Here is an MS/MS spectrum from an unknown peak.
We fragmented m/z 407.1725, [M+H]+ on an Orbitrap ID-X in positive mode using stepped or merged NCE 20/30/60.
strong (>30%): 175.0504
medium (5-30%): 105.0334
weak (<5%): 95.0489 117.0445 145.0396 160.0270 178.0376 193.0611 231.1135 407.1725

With [M+H]+ as the ion type, we get M = 407.1725 - 1.0073 = 406.1652.
Considering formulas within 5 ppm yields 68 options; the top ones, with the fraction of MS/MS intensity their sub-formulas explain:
C19H23FN4O5 -0.1 ppm, 100%
C15H22N10O2S +1.1 ppm, 100%
C20H27N2O5P -1.3 ppm, 100%
C22H22N4O4 +2.8 ppm, 100%
Equal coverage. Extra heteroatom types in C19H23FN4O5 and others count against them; C22H22N4O4 stands (+2.8 ppm, RDBE 14).
Product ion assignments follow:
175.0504 C9H7N2O2+, loss of C13H16N2O2
145.0396 C8H5N2O+, loss of C14H18N2O3
105.0334 C7H5O+, loss of C15H18N4O3; benzoyl
Pretty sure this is COc1ccnc2[nH]cc(C(=O)C(=O)N3CCN(C(=O)c4ccccc4)CC3C)c12 - formula checks out as C22H22N4O4.
The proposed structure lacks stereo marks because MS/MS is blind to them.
